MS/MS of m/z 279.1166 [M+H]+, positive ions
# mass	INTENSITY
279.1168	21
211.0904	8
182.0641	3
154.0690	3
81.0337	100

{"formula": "C14H18N2O2S", "precursor_ion": "C14H19N2O2S+", "fragments": "211.0904 C10H15N2OS+, 154.0690 C8H12NS+, 81.0337 C5H5O+", "groups": "amide, furan, thiazole", "smiles": "CC(C)Cc1csc(CC(=O)NCc2ccco2)n1", "instrument": "Bruker timsTOF Pro 2", "collision_energy": "20 eV", "ccs": "168.8"}
